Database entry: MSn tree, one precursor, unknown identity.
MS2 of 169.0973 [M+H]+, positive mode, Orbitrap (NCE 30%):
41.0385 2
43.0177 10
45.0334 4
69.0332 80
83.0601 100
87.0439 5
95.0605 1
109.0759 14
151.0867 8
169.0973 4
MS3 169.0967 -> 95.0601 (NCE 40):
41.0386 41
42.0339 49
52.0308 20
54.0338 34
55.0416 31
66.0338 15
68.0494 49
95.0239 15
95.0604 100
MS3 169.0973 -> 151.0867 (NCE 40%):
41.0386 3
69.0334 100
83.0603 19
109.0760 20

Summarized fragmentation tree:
C8H13N2O2+ -(C3H6O2)-> C5H7N2+
C8H13N2O2+ -(H2O)-> C8H11N2O+
Formula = C8H12N2O2
Smiles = Cc1ccn(CC(C)C(=O)O)n1
